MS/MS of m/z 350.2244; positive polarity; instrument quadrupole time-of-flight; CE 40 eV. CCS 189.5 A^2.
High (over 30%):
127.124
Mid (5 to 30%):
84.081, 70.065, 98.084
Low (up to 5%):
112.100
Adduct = [M+H]+
Precursor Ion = C19H29FN3O2+
Fragments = 127.124 C7H15N2+, 84.081 C5H10N+, 70.065 C4H8N+
Formula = C19H28FN3O2
Groups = amide, tertiary amine, benzene ring, piperazine, aryl fluoride
Smiles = CC(C(=O)Nc1ccc(F)cc1OC1CCCC1)N1CCN(C)CC1
